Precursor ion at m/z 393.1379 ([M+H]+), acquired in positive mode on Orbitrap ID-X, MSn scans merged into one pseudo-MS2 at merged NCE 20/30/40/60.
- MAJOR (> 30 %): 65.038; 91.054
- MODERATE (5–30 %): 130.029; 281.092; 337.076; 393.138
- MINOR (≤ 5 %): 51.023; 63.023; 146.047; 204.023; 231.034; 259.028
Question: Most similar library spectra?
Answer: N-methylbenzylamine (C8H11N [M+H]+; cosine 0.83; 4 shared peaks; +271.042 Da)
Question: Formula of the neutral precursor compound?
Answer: C21H20N4O2S
Question: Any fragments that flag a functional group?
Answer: 91.054 = benzyl/tropylium
Question: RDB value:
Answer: 14
Question: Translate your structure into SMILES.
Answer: CCC(C)Sc1nnc(-c2nn(Cc3ccccc3)c(=O)c3ccccc23)o1
